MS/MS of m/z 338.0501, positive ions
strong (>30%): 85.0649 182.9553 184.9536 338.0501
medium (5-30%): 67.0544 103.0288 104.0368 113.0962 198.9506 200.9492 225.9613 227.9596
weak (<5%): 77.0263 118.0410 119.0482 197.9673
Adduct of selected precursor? [M+H]+. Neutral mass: 337.0426. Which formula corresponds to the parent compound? C14H16BrN3O2. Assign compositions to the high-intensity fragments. 225.9613 C7H5BrN3O+; 113.0962 C7H13O+; 104.0368 C6H4N2+; 103.0288 C6H3N2+; 85.0649 C5H9O+; 67.0544 C5H7+. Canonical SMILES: CCOC1(c2nc(-c3ccncc3Br)no2)CCCC1. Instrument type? Bruker timsTOF Pro 2. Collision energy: 20/40/60 eV combined. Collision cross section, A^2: 175.4.
